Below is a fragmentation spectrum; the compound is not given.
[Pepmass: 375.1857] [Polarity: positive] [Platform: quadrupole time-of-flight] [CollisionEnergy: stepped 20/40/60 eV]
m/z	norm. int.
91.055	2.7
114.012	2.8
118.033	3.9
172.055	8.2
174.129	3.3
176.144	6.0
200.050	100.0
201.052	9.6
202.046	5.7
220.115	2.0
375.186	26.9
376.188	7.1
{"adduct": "[M+H]+", "formula": "C19H26N4O2S", "smiles": "COCCn1cnnc1SCC(=O)N1CCC(Cc2ccccc2)CC1"}
